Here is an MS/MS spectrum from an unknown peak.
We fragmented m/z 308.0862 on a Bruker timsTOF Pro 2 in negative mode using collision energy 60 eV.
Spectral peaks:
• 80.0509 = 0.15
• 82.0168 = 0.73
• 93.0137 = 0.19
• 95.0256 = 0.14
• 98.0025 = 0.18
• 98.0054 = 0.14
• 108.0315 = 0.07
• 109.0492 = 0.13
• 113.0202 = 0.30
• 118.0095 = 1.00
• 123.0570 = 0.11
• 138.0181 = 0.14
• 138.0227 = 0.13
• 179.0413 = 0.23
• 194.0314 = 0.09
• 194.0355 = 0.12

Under [M-H]-, neutral M equals 308.0862 + 1.0073 = 309.0935 Da.
49 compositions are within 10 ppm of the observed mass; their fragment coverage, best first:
C14H13F2N3O3 +3.2 ppm, 97%
C9H19N5O3S2 +1.8 ppm, 95%
C10H20N3O4PS +7.3 ppm, 95%
C14H16FN3O2S -4.0 ppm, 93%
Equally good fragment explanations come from C14H13F2N3O3 and C9H19N5O3S2. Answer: C14H13F2N3O3, with +3.2 ppm error and RDBE 9.
Candidate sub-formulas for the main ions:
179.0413 C9H5F2N2-, loss of C5H7NO3
113.0202 C6H3F2-, loss of C8H9N3O3
93.0137 C6H2F-, loss of C8H10FN3O3
82.0168 C3H2N2O-, loss of C11H10F2NO2
80.0509 C5H6N-, loss of C9H6F2N2O3
Substructures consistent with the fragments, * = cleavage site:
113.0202 *c1ccc(F)c(F)c1
82.0168 *Cc1nc(*)no1
80.0509 *CN1CCCC1*
With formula C14H13F2N3O3, the structure that explains the spectrum is O=C(O)C1CCCN1Cc1nc(-c2ccc(F)c(F)c2)no1.
